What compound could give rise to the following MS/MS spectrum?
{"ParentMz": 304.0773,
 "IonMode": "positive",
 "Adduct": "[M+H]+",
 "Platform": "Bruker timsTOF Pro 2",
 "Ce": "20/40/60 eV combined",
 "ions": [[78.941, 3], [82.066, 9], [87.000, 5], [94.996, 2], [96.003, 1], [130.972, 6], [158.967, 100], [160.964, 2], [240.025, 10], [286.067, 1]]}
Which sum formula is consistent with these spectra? C13H18ClNO3S. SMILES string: CCOC1CC(O)(CNC(=O)c2scc(C)c2Cl)C1.
